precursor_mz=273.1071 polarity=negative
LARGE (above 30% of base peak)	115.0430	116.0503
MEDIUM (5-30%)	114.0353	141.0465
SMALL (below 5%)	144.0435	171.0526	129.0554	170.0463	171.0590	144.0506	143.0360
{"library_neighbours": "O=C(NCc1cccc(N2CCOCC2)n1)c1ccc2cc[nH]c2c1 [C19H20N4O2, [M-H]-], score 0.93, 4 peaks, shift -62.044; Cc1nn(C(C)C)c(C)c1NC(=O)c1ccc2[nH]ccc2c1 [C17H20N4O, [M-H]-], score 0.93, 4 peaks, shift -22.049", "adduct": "[M-H]-", "candidate_formulas": "C15H18N2OS (+1.4 ppm), C14H20ClFO2 (+2.9 ppm), C8H15FN8S (+7.1 ppm), C6H17F2N6O2P (+9.2 ppm); 27 CHNOPSFCl formulas within 10 ppm", "formula": "C15H18N2OS", "fragments": "141.0465 C9H5N2-; 116.0503 C8H6N-; 115.0430 C8H5N-; 114.0353 C8H4N-", "groups": "amide; thioether; benzene ring; indole", "smiles": "CC1(C)CN(C(=O)c2ccc3[nH]ccc3c2)CCS1", "name": "5-(2,2-dimethylthiomorpholine-4-carbonyl)-1H-indole", "instrument": "Bruker timsTOF Pro 2", "collision_energy": "60 eV", "ccs": "167.2"}
